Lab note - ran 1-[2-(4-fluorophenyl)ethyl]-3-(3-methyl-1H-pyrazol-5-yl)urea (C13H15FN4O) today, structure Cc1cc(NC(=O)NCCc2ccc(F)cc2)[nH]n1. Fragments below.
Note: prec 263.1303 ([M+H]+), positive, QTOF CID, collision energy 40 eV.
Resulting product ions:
123.0614:100 103.0555:86 124.0527:56 98.0726:28 77.0403:12 96.0569:6 81.0460:6 97.0445:2
CCS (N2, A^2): 157.8
